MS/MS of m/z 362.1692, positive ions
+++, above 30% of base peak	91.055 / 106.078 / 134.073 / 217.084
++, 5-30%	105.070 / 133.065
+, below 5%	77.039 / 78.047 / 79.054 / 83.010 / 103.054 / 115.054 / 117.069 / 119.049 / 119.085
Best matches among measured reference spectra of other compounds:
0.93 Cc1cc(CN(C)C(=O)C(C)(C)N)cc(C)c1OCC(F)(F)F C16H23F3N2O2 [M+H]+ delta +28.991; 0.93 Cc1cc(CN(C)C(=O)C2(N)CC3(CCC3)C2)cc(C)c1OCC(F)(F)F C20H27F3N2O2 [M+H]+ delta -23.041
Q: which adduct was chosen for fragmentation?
[M+H]+
Monoisotopic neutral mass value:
361.1613
Possible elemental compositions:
C18H26ClF2NO2 (-0.2 ppm), C11H28N3O8P (+1.4 ppm), C16H22F3N3O3 (+1.7 ppm); 67 CHNOPSFCl formulas within 10 ppm
What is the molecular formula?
C16H22F3N3O3
What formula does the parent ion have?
C16H23F3N3O3+
Write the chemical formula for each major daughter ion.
217.084 C11H12F3O+, 133.065 C9H9O+, 119.049 C8H7O+, 115.054 C9H7+, 91.055 C7H7+
Which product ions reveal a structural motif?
91.055 = benzyl/tropylium; 77.039 = phenyl
Please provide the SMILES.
Cc1cc(CN(C)C(C)C(=O)NC(N)=O)cc(C)c1OCC(F)(F)F
Which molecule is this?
[2-({[3,5-dimethyl-4-(2,2,2-trifluoroethoxy)phenyl]methyl}(methyl)amino)propanoyl]urea
MS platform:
Bruker timsTOF Pro 2
CE:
60 eV
CCS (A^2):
181.9
